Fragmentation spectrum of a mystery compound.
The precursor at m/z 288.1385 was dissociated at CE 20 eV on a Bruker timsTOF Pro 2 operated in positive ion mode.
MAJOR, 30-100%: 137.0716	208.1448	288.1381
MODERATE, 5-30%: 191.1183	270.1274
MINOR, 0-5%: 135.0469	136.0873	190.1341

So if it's [M+H]+, the molecule itself is 288.1385 - 1.0073 = 287.1312 Da.
Elemental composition C12H21N3O3S (+3.0 ppm, RDBE 4), picked from 26 formulas within 10 ppm.
With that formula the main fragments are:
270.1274 C12H20N3O2S+, loss of water (H2O)
208.1448 C11H18N3O+, loss of CH4O2S
191.1183 C11H15N2O+, loss of CH7NO2S
137.0716 C7H9N2O+, loss of C5H13NO2S
Conclusion: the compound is CC(C)c1cc(C(=O)NCC(C)(C)S(C)(=O)=O)n[nH]1, formula C12H21N3O3S.
